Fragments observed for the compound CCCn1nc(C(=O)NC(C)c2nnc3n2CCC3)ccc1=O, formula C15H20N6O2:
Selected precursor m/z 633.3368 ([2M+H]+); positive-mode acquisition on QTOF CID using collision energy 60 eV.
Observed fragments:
110.0720	34
136.0868	100
137.0944	3
165.0676	26
166.0608	3
317.1714	52
